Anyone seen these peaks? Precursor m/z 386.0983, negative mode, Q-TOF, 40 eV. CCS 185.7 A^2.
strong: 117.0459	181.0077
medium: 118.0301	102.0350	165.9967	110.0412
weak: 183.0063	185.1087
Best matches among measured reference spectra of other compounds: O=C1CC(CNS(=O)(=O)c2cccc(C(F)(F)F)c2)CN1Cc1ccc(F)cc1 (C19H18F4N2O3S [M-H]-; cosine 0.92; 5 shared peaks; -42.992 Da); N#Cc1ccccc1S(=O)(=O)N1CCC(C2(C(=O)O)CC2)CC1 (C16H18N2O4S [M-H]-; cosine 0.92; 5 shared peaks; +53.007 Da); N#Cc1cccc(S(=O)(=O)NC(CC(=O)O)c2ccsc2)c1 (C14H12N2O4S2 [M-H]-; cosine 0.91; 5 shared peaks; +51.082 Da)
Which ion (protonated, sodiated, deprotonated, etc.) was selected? [M-H]-
Anyone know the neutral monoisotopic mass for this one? 387.1053
From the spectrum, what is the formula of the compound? C19H18FN3O3S
Q: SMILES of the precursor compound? N#Cc1ccc(S(=O)(=O)N2CCC(C(=O)Nc3ccc(F)cc3)CC2)cc1
